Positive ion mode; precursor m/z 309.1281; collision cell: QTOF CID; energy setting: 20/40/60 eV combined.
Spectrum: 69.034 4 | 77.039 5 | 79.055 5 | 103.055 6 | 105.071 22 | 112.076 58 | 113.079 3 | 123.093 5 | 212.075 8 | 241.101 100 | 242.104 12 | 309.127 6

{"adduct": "[M+H]+", "neutral_mass": "308.1195", "fragments": "241.101 C11H17N2O2S+, 212.075 C10H14NO2S+, 123.093 C7H11N2+, 112.076 C6H10NO+, 105.071 C8H9+, 103.055 C8H7+, 79.055 C6H7+, 77.039 C6H5+", "formula": "C15H20N2O3S", "rdbe": "7", "groups": "amide, sulfonamide, benzene ring", "smiles": "CCc1ccccc1S(=O)(=O)N1CCN(C(=O)C2CC2)C1"}
